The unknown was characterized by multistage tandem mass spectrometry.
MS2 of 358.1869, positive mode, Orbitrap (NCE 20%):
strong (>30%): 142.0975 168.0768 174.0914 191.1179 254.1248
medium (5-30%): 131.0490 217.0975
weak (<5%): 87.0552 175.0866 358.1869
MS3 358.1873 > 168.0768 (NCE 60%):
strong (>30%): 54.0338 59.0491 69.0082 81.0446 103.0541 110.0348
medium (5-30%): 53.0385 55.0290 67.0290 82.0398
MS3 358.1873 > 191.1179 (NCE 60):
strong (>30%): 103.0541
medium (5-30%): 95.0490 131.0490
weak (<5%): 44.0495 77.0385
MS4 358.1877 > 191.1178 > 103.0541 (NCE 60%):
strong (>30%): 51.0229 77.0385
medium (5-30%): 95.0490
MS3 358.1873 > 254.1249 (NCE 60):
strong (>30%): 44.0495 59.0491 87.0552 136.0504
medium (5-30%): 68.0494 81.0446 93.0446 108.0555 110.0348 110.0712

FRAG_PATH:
C18H24N5O3+ -(C11H14N2O)-> C7H10N3O2+
C18H24N5O3+ -(C7H9N3O2)-> C11H15N2O+ -(C3H8N2O)-> C8H7+
C18H24N5O3+ -(C8H8)-> C10H16N5O3+
ADDUCT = [M+H]+
FORMULA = C18H23N5O3
SMILES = COCCn1ccc(NC(=O)N2CCNC(=O)CC2c2ccccc2)n1
